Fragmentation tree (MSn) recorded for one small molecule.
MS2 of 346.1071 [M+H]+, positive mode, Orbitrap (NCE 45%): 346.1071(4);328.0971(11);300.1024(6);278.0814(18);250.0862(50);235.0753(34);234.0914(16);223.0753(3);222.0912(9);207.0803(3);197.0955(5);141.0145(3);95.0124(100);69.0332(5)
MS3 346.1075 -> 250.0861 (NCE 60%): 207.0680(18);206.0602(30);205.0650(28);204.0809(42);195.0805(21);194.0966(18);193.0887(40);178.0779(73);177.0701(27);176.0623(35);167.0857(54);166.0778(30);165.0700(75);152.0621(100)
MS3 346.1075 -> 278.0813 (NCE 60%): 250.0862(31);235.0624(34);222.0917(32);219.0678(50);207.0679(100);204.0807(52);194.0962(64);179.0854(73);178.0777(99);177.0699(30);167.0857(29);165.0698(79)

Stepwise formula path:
C21H16NO4+ -(C5H4O2)-> C16H12NO2+
C21H16NO4+ -(C4H4O)-> C17H12NO3+
Formula	C21H15NO4
Smiles	Cc1cc(NC(=O)c2ccco2)ccc1-c1cc2ccccc2oc1=O
